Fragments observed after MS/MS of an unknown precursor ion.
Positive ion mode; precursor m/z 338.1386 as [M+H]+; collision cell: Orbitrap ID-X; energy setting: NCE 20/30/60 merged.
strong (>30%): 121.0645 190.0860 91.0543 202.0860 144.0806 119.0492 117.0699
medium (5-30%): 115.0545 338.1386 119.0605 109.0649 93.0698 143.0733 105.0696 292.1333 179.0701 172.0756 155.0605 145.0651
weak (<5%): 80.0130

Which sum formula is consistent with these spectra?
C20H19NO4
Structural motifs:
ester; benzene ring
Structural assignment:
Cc1ccc(-c2cc(COC(=O)COc3ccccc3C)no2)cc1
